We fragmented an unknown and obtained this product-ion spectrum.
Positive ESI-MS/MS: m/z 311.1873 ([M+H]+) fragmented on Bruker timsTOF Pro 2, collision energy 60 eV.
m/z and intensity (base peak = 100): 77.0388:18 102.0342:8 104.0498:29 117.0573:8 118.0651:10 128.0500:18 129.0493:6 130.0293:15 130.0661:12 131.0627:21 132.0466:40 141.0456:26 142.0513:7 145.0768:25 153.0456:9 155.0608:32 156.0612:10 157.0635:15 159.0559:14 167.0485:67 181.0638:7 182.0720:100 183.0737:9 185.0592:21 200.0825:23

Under [M+H]+, neutral M equals 311.1873 - 1.0073 = 310.1800 Da.
Q: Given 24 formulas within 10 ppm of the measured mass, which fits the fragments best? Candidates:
C18H22N4O +2.1 ppm, 83%
C8H20F2N10O +3.4 ppm, 48%
C10H26N6O3S +4.2 ppm, 49%
Of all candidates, C18H22N4O explains the product ions best (+2.1 ppm, RDBE 10).
Candidate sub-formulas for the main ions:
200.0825 C11H10N3O+, loss of C7H13N
185.0592 C10H7N3O+, loss of C8H16N
182.0720 C11H8N3+, loss of C7H15NO
155.0608 C10H7N2+, loss of C8H16N2O
145.0768 C9H9N2+, loss of C9H14N2O
141.0456 C9H5N2+, loss of C9H18N2O
104.0498 C7H6N+, loss of C11H17N3O
Pieces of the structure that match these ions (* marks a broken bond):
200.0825 *C(=O)Nc1cn(C)nc1-c1ccccc1
185.0592 *C(=O)Nc1cn(*)nc1-c1ccccc1
155.0608 *c1cn(C)nc1-c1ccccc1
145.0768 *c1cn(*)nc1-c1ccccc1
Our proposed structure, O=C(Nc1cn(C)nc1-c1ccccc1)N1CCC2(CCC2)C1, matches the formula C18H22N4O.
